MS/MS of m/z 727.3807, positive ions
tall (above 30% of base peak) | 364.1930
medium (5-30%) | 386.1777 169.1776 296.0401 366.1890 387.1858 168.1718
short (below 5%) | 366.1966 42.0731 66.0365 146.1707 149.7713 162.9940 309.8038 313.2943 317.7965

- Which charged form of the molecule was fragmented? [2M+H]+
- Determine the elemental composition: C20H29NO3S
- What's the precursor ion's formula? C40H59N2O6S2+
- Fragment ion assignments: 364.1930 C20H30NO3S+
- Present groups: amide, sulfone, benzene ring, piperidine
- Exam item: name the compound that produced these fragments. 2-(2-methanesulfonylphenyl)-1-{5-methyl-2-azaspiro[5.5]undecan-2-yl}ethan-1-one
- Assigned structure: CC1CCN(C(=O)Cc2ccccc2S(C)(=O)=O)CC12CCCCC2
- Instrument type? Bruker timsTOF Pro 2
- CE: 20/40/60 eV combined
- Collision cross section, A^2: 251.7
